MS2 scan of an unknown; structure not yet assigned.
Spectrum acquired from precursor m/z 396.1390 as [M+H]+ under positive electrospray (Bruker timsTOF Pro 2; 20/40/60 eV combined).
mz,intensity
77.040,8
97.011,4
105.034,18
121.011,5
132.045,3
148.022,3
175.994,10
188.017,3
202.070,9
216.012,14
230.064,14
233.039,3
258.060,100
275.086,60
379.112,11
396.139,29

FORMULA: C21H21N3O3S
SMILES: CCCC(NC(=O)c1ccccc1)c1nc(-c2ccc(O)c(C(N)=O)c2)cs1
